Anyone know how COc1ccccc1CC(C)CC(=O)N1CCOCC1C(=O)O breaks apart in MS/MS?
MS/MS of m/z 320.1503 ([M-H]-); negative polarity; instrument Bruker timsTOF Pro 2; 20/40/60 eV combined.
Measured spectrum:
m/z: 207.103, 106.042, 130.051, 320.150, 121.065
relative abundance: 100, 25, 21, 13, 4
annotation: -, C7H6O-, C5H8NO3-, C17H22NO5-, C8H9O-
CCS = 175.3
